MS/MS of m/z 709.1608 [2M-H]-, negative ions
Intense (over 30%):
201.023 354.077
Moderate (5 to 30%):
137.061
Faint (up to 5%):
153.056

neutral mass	355.0838
formula	C14H17N3O6S
smiles	COc1cc(OC)cc(S(=O)(=O)NC(C(=O)O)c2ccnn2C)c1
instrument	Bruker timsTOF Pro 2
collision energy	20/40/60 eV combined
ccs	243.1
